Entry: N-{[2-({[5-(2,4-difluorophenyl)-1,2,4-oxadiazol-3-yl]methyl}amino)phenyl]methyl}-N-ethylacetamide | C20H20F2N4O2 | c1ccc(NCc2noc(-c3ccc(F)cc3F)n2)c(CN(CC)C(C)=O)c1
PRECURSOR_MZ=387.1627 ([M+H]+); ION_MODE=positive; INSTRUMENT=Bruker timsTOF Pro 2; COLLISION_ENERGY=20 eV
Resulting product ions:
BEGIN PEAKS
* 91.055 : 3%
* 100.077 : 2%
* 118.066 : 75%
* 127.036 : 2%
* 141.016 : 27%
* 148.077 : 4%
* 205.134 : 11%
* 257.089 : 2%
* 300.095 : 100%
* 387.165 : 3%
END PEAKS
